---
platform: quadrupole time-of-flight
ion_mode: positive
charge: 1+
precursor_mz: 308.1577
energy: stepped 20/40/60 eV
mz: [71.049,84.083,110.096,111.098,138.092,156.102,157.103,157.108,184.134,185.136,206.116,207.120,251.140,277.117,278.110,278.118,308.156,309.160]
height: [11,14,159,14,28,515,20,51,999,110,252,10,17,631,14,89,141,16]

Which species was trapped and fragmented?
[M+Na]+
Assigned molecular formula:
C13H23N3O4
Main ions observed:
277.117 C12H18N2NaO4+, 206.116 C10H17NNaO2+, 184.134 C10H18NO2+, 156.102 C8H14NO2+, 110.096 C7H12N+
Which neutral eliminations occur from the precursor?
CH5N (methylamine) to 277.117
Putative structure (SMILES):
CCOC(=O)C1CCCN(C(C)C(=O)NC(=O)NC)C1
